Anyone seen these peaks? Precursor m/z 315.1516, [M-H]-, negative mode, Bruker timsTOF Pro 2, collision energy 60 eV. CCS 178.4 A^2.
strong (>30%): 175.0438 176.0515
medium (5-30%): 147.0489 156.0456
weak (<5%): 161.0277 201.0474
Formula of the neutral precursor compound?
C18H21FN2O2
Can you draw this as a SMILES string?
Cc1cc(F)cc2c(=O)c(C(=O)NC3CCCC3(C)C)c[nH]c12
Molecule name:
N-(2,2-dimethylcyclopentyl)-6-fluoro-8-methyl-4-oxo-1,4-dihydroquinoline-3-carboxamide
